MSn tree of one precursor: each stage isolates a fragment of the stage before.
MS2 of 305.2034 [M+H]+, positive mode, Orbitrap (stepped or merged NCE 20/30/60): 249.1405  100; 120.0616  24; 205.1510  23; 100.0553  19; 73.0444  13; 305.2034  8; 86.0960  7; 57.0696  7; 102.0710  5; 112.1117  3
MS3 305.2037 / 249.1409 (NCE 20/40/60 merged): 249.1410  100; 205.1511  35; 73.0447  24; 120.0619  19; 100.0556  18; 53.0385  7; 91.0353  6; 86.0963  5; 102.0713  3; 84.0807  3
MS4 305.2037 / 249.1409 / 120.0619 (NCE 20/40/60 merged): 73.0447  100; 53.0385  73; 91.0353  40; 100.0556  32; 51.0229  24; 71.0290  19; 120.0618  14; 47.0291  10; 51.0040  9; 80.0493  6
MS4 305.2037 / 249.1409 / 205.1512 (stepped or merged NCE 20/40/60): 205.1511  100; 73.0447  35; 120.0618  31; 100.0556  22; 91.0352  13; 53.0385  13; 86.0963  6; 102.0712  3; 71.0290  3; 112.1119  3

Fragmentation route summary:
C15H27F2N2O2+, minus C4H8 gives C11H19F2N2O2+, minus C6H11NO2 gives C5H8F2N+
C15H27F2N2O2+, minus C4H8 gives C11H19F2N2O2+, minus CO2 gives C10H19F2N2+
1. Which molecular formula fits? C15H26F2N2O2
2. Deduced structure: C1CN(C(=O)OC(C)(C)C)CC(F)(F)C1N1CCCCC1
